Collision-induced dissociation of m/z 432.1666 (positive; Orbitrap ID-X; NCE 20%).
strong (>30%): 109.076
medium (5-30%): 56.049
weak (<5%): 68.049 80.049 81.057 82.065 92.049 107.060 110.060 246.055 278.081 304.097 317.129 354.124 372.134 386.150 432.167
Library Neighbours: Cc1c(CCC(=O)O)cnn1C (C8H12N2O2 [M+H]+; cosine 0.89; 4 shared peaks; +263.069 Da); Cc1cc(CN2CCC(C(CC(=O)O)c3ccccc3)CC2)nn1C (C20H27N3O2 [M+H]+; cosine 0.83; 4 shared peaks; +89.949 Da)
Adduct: [M+H]+
Formula: C23H21N5O4
Fragments: 278.081 C17H12NO3+; 246.055 C16H8NO2+; 56.049 C3H6N+
Groups: ester, alcohol, methoxy, urea, benzene ring, alkyne
Smiles: COC(=O)c1cccc(C#Cc2cccc(NC(=O)N3CCn4nnc(CO)c4C3)c2)c1
